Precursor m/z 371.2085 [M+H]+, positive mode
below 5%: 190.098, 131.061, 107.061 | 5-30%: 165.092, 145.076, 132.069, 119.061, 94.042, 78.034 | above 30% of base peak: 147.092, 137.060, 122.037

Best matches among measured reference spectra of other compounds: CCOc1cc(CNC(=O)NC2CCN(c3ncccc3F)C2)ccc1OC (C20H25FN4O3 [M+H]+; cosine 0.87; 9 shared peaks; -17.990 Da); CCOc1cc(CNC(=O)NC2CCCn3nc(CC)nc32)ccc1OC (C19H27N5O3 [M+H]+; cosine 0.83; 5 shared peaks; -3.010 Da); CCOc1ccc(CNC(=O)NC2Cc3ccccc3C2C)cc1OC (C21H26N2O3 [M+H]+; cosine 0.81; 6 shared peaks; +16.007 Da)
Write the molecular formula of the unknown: C20H26N4O3
Present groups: methoxy, urea, benzene ring, pyridine, pyrrolidine
Annotated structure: CCOc1cc(CNC(=O)NC2CCN(c3ccccn3)C2)ccc1OC
Instrument: Bruker timsTOF Pro 2
Collision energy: 60 eV
Collision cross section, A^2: 181.2
